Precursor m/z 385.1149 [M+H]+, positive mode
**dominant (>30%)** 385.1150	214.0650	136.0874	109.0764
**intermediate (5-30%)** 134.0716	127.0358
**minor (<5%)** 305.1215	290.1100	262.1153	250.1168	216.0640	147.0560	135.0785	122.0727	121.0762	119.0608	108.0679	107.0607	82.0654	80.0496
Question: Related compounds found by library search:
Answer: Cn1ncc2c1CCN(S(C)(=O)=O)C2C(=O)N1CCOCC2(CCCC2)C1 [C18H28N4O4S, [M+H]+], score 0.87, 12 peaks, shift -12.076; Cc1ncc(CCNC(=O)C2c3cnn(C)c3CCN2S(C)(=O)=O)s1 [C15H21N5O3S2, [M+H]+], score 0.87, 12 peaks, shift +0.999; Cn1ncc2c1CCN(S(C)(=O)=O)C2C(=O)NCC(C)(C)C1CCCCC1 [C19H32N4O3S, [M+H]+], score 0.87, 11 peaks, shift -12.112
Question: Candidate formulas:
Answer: C15H26Cl2F4S (+2.0 ppm), C16H18F2N4O3S (+2.2 ppm), C20H21N2O2PS (+3.9 ppm), C14H18ClFN8S (+7.4 ppm), C16H23F3O3S2 (+9.2 ppm); 159 CHNOPSFCl formulas within 10 ppm
Question: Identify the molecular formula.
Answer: C16H18F2N4O3S
Question: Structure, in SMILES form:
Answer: Cn1ncc2c1CCN(S(C)(=O)=O)C2C(=O)NCc1cccc(F)c1F
Question: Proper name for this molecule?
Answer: N-[(2,3-difluorophenyl)methyl]-5-methanesulfonyl-1-methyl-1H,4H,5H,6H,7H-pyrazolo[4,3-c]pyridine-4-carboxamide
Question: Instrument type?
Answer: Bruker timsTOF Pro 2
Question: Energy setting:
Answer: stepped 20/40/60 eV
Question: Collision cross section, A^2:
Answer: 187.8
